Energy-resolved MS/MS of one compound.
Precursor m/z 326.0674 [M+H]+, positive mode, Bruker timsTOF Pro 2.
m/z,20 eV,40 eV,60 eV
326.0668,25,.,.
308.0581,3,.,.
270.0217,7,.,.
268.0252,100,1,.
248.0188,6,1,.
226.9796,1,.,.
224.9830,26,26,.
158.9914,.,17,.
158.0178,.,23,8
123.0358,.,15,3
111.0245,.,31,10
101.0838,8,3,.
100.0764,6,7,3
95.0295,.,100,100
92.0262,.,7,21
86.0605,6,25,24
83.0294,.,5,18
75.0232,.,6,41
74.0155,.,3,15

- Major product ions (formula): 268.0252 C9H9F3NO3S+, 224.9830 C7H4F3O3S+, 123.0358 C3H9NO2S+, 92.0262 C6H4O+, 86.0605 C4H8NO+, 75.0232 C6H3+, 74.0155 C6H2+
- State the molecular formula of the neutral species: C12H14F3NO4S
- Predicted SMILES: CC1COCCN1S(=O)(=O)c1ccccc1OC(F)(F)F
